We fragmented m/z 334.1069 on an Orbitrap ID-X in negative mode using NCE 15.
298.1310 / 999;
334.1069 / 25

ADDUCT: [M+Cl]-
FORMULA: C15H17N5O2
FRAGMENTS: 298.1310 C15H16N5O2-
RDBE: 10
SMILES: Cn1nnc2c1CC(C(=O)Nc1ccc(C(N)=O)cc1)CC2
